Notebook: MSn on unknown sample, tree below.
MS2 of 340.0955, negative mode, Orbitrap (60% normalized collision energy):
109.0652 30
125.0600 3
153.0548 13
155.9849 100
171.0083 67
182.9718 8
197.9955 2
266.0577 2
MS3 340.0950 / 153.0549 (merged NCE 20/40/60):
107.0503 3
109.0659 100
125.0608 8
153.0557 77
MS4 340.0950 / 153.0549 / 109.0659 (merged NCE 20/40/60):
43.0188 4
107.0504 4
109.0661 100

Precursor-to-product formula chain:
C16H19ClNO5-, minus C8H10ClNO2 gives C8H9O3-, minus CO2 gives C7H9O-
What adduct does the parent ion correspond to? [M-H]-
Formula: C16H20ClNO5
Deduced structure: COc1cc(NC(=O)C2CCCCC2C(=O)O)c(OC)cc1Cl
What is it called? 2-[(4-chloro-2,5-dimethoxyphenyl)carbamoyl]cyclohexanecarboxylic acid
